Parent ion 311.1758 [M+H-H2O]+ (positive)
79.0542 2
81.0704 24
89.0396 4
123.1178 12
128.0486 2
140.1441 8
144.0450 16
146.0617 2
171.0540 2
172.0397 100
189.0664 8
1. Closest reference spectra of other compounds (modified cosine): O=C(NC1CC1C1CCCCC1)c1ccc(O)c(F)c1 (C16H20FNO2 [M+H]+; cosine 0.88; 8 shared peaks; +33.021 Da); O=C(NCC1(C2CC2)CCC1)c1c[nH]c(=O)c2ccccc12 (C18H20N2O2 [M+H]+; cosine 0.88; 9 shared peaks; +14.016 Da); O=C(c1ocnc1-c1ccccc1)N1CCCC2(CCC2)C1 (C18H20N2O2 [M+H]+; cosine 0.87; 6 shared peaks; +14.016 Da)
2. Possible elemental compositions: C19H24N2O3 (+1.2 ppm), C14H30F2N2S2 (-8.4 ppm), C11H25FN4O6 (+10.0 ppm); 38 CHNOPSFCl formulas within 10 ppm
3. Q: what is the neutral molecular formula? C19H24N2O3
4. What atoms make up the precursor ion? C19H23N2O2+
5. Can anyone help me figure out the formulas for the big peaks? 189.0664 C10H9N2O2+; 172.0397 C10H6NO2+; 144.0450 C9H6NO+; 140.1441 C9H18N+; 123.1178 C9H15+; 81.0704 C6H9+
6. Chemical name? N-[(1-hydroxy-3,3-dimethylcyclohexyl)methyl]-1-oxo-1,2-dihydroisoquinoline-4-carboxamide
7. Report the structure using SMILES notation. CC1(C)CCCC(O)(CNC(=O)c2c[nH]c(=O)c3ccccc23)C1
8. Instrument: Bruker timsTOF Pro 2
9. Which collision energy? 40 eV
10. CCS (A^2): 183.1
